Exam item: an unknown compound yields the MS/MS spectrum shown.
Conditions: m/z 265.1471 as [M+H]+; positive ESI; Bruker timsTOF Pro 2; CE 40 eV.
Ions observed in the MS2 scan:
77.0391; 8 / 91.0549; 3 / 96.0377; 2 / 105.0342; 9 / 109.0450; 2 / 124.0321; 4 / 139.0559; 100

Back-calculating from [M+H]+, 265.1471 - 1.0073 yields a neutral mass of 264.1398 Da.
Accurate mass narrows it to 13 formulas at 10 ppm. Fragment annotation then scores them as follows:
C15H21ClN2 +1.9 ppm, 16%
C13H17FN4O +4.5 ppm, 100%
C16H16N4 +8.8 ppm, 90%
Evidence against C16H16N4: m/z 105.0342 is matched only by C7H5O+ from C13H17FN4O.
In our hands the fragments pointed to C13H17FN4O: +4.5 ppm, RDBE 7.
Given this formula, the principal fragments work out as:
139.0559 C8H8FO+, loss of C5H10N4
105.0342 C7H5O+, loss of C6H13FN4
77.0391 C6H5+, loss of C7H13FN4O; phenyl
Product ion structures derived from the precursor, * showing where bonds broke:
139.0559 *Cc1ccc(OC)c(F)c1
105.0342 *c1ccc(OC)c(*)c1
Correct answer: COc1ccc(CN(C)Cc2cn(C)nn2)cc1F with formula C13H17FN4O
